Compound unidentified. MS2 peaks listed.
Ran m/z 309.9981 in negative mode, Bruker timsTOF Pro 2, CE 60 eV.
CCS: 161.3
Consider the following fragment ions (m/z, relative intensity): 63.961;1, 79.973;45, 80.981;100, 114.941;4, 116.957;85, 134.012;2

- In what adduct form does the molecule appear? [M-H]-
- Monoisotopic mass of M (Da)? 311.0053
- Looking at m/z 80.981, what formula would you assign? C4HS-
- Which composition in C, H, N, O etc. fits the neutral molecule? C10H14ClNO4S2
- What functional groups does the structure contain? ester; methoxy; sulfonamide; thiophene; aryl chloride
- 2D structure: O=S(=O)(NC(C(=O)OC)C(C)C)c1ccc(Cl)s1
